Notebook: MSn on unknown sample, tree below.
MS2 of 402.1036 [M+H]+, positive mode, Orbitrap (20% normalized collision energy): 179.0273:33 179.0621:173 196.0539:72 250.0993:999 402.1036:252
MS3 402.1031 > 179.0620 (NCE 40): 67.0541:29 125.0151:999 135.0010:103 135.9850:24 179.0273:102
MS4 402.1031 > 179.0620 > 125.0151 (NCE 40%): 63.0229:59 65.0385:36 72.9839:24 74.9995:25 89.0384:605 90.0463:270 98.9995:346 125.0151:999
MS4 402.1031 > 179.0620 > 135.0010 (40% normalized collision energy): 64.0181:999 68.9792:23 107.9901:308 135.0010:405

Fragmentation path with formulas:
C20H21ClN3O2S+ -(C9H9N3O2S)-> C11H12Cl+ -(C4H6)-> C7H6Cl+
Question: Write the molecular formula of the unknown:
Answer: C20H20ClN3O2S
Question: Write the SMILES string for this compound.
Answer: O=C(NCCn1cnc2ccsc2c1=O)C1(c2ccc(Cl)cc2)CCCC1
